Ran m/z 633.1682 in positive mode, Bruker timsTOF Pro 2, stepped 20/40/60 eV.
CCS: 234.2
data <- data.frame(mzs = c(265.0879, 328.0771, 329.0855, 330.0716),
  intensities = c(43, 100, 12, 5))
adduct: [2M+Na]+
formula: C16H16FNO2S
